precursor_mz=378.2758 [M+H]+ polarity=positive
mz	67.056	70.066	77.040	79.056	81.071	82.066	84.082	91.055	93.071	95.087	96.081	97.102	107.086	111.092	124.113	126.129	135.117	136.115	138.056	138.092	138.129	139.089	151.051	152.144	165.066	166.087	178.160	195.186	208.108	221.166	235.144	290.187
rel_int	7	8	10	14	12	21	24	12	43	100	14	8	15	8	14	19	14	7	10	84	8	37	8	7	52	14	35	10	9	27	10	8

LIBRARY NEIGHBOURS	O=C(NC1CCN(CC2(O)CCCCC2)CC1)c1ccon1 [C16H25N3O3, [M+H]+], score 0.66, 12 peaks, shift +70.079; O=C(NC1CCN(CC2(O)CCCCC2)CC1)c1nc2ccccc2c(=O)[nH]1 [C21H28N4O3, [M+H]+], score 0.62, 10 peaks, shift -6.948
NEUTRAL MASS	377.2678
CANDIDATE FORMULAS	C21H35N3O3 (+1.8 ppm), C16H33F2N7O (-7.8 ppm), C17H31N9O (+8.9 ppm); 18 CHNOPSFCl formulas within 10 ppm
FORMULA	C21H35N3O3
SMILES	C1(O)(CN2CCC(NC(=O)c3cc(C(CC)CC)no3)CC2)CCCCC1
NAME	N-{1-[(1-hydroxycyclohexyl)methyl]piperidin-4-yl}-3-(pentan-3-yl)-1,2-oxazole-5-carboxamide
INSTRUMENT	Bruker timsTOF Pro 2
COLLISION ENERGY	60 eV
CCS	203.4
